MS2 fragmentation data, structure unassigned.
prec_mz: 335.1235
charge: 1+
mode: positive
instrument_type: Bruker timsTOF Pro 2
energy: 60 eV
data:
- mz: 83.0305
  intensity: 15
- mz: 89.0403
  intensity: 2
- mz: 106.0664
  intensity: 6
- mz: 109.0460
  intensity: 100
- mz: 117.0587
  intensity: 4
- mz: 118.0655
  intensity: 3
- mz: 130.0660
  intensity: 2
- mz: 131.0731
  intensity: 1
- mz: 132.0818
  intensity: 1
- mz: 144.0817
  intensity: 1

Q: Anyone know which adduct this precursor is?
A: [M+H]+
Q: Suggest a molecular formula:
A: C17H19FN2O2S
Q: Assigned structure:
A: O=S(=O)(Cc1ccccc1F)NCC1(c2ccccn2)CCC1
